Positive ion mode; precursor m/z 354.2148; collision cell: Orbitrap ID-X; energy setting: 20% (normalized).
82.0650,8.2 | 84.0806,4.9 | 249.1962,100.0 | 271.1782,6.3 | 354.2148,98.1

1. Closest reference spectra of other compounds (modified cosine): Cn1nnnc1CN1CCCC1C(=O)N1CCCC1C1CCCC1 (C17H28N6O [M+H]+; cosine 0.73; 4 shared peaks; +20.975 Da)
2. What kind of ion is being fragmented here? [M+Na]+
3. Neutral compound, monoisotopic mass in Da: 331.2260
4. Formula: C19H29N3O2
5. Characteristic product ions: 84.0806 = tetrahydropyridinium (piperidine type)
6. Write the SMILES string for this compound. Cc1cc(C2CCCN2CC(=O)N2CCCC3CCCCC32)no1
